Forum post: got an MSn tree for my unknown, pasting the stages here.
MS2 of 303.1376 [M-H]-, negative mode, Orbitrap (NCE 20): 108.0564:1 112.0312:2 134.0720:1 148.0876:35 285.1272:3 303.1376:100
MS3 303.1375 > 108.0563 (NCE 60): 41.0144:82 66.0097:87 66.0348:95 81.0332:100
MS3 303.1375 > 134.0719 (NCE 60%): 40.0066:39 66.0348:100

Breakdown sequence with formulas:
C14H16FN6O- -(C9H10FN3O)-> C5H6N3-
C14H16FN6O- -(C7H8FN3O)-> C7H8N3-
FORMULA: C14H17FN6O
SMILES: c1(NCC2CCC(c3nc(C4CC4)n[nH]3)O2)ncc(F)cn1
